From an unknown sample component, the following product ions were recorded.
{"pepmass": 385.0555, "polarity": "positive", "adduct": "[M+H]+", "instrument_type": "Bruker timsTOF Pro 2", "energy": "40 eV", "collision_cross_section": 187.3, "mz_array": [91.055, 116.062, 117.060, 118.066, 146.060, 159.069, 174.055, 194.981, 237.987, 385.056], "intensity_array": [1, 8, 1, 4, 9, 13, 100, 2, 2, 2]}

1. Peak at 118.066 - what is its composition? C8H8N+
2. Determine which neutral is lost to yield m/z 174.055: C9H10BrN
3. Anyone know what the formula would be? C19H17BrN2O2
4. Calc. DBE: 12
5. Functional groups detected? amide, lactam, benzene ring, aryl bromide
6. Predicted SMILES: O=C1CCc2cc(C(=O)N3CCc4c(Br)cccc4C3)ccc2N1
